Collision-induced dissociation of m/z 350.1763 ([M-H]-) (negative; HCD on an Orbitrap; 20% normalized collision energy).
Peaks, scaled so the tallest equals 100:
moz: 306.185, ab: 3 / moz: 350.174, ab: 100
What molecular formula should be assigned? C22H25NO3
What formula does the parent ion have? C22H24NO3-
What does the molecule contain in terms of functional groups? carboxylic acid, amide, benzene ring
Give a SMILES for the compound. CC1(C)CCC(C)(C)c2cc(C(=O)Nc3ccc(C(=O)O)cc3)ccc21
What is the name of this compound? 4-{[(5,5,8,8-Tetramethyl-5,6,7,8-tetrahydronaphthalen-2-yl)carbonyl]amino}benzoic acid
